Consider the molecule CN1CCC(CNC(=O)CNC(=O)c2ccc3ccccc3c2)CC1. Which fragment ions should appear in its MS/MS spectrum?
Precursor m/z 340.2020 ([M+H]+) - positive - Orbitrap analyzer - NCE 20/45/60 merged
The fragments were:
112.112 (243), 127.054 (35), 129.139 (72), 139.123 (21), 145.065 (298), 155.049 (999), 212.071 (25), 340.202 (380)
